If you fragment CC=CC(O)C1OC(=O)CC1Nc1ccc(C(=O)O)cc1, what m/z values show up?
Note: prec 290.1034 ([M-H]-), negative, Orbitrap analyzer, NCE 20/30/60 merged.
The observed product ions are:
# HIGH [>30%]
136.0401, 92.0503
# MID [5-30%]
83.0135, 290.1023
# LOW [<5%]
135.0449, 184.1126, 55.0186, 128.0350
